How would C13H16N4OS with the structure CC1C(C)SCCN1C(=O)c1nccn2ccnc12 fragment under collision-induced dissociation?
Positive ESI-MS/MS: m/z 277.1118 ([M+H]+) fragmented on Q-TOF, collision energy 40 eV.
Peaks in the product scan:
<mz_array>87.0265 91.0299 102.0382 115.0580 118.0410 120.0565 130.0698 145.0520 146.0358 152.0296 163.0624 175.0622 189.0776 193.0187 205.0534 221.0504</mz_array>
<intensity_array>10 3 2 2 100 45 3 83 50 2 3 22 19 16 3 14</intensity_array>
<ann>"C4H7S+" "" "C4H8NS+" "C6H11S+" "C6H4N3+" "C6H6N3+" "C6H12NS+" "C7H5N4+" "C7H4N3O+" "" "C7H7N4O+" "C8H7N4O+" "C9H9N4O+" "" "C9H9N4S+" "C9H9N4OS+"</ann>
CCS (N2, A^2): 163.2
